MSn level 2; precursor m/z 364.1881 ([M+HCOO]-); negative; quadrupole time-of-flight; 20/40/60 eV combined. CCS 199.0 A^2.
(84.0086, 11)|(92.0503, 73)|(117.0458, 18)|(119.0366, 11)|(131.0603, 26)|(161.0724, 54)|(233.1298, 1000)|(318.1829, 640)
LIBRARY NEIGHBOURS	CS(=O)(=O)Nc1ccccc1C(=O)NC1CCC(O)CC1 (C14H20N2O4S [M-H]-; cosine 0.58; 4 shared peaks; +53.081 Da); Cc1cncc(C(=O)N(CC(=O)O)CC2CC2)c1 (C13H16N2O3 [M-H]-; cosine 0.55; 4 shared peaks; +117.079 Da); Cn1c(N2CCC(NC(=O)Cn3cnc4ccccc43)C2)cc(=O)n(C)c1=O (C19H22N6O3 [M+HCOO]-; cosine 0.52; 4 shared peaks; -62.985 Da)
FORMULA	C17H25N3O3
FRAGMENTS	318.1829 C17H24N3O3-; 233.1298 C13H17N2O2-; 92.0503 C6H6N-
SMILES	C1(C)(C)COCCN1C(=O)c1ccc(NC(=O)NC(C)C)cc1
